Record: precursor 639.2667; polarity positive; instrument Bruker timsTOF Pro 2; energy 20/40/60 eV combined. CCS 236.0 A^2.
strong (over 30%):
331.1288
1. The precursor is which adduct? [2M+Na]+
2. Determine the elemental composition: C16H16N6O
